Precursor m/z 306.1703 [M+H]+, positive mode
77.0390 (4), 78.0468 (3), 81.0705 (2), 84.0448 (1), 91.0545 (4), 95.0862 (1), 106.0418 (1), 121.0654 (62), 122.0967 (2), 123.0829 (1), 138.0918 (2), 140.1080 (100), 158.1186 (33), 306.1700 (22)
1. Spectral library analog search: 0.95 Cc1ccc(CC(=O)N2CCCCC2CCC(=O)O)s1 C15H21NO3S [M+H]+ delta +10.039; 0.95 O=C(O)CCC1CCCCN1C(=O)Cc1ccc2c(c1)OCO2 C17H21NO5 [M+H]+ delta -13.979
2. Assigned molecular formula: C17H23NO4
3. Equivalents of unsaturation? 7
4. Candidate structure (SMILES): COc1ccc(CC(=O)N2CCCCC2CCC(=O)O)cc1
5. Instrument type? Bruker timsTOF Pro 2
6. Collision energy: 20/40/60 eV combined
7. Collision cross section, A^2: 172.2
